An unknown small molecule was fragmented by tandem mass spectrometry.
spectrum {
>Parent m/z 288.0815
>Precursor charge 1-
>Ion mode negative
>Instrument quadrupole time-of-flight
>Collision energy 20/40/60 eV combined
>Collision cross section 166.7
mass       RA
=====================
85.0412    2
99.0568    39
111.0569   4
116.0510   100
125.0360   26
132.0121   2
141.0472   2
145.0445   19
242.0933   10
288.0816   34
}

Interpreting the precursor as [M-H]- gives M = 288.0815 + 1.0073, i.e. 289.0888 Da.
We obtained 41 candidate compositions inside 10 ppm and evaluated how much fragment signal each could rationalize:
C6H17ClFN7OS 0.0 ppm, 98%
C14H15N3O2S +1.0 ppm, 99%
C11H16FN3O3S -3.0 ppm, 95%
C11H13F2N3O4 +4.7 ppm, 86%
Tied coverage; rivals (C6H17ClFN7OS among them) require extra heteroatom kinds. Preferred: C14H15N3O2S, +1.0 ppm, RDBE 9.
Interpreting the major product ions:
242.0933 C13H12N3O2-, loss of CH2S
145.0445 C5H9N2OS-, loss of C9H5NO
125.0360 C5H5N2O2-, loss of C9H9NS
116.0510 C8H6N-, loss of C6H8N2O2S
99.0568 C4H7N2O-, loss of C10H7NOS
Substructure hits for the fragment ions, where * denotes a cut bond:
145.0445 *N1CSCC1C(=O)NC
116.0510 *c1c[nH]c2ccccc12
Identified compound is 3-(1H-indole-3-carbonyl)-N-methyl-1,3-thiazolidine-4-carboxamide; C14H15N3O2S; CNC(=O)C1CSCN1C(=O)c1c[nH]c2ccccc12
